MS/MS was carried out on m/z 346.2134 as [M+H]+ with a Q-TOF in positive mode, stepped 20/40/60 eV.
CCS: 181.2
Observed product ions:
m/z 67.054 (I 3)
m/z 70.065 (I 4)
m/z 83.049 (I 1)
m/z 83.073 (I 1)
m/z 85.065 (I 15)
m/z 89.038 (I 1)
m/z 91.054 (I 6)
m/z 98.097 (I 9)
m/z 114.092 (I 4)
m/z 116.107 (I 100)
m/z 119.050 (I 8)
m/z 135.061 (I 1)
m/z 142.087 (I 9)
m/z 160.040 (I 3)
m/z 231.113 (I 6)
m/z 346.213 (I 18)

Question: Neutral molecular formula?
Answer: C19H27N3O3
Question: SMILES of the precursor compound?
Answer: CN(CC1CCCO1)C(=O)NCc1cccc(C(=O)N2CCCC2)c1
